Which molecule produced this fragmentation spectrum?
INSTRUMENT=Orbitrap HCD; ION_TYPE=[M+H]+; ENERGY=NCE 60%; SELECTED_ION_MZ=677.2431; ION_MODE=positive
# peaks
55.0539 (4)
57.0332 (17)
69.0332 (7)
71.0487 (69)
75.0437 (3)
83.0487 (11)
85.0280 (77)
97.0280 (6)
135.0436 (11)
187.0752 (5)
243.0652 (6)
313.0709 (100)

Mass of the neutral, [M+H]+ basis: 677.2431 - 1.0073 = 676.2358 Da
A 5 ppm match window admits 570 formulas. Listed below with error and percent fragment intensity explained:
C36H30F2N8O4 0.0 ppm, 100%
C39H42Cl2O6 0.0 ppm, 100%
C27H41N4O14P +0.2 ppm, 100%
C38H42ClO7P +0.2 ppm, 100%
C33H40O15 -1.3 ppm, 100%
Tied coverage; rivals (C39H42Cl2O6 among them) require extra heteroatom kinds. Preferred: C33H40O15, -1.3 ppm, RDBE 14.
Working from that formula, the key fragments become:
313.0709 C17H13O6+, loss of C16H28O9
243.0652 C14H11O4+, loss of C19H30O11
85.0280 C4H5O2+, loss of C29H36O13
83.0487 C5H7O+, loss of C28H34O14
71.0487 C4H7O+, loss of C29H34O14
69.0332 C4H5O+, loss of C29H36O14
57.0332 C3H5O+, loss of C30H36O14
Bond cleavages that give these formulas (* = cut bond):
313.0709 *Cc1c(O)cc(O)c2c(=O)c(O*)c(-c3ccc(OC)cc3)oc12
243.0652 *c1oc2c(CC=C(C)C)c(O)cc(O)c2c(=O)c1*
85.0280 *C(C)C(O)C(*)O
57.0332 *C(C)C(*)O
Everything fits Sagittatoside A, C33H40O15, SMILES COc1ccc(-c2oc3c(CC=C(C)C)c(O)cc(O)c3c(=O)c2OC2OC(C)C(O)C(O)C2OC2OC(CO)C(O)C(O)C2O)cc1.
Predicted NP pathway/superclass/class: Shikimates and Phenylpropanoids / Flavonoids
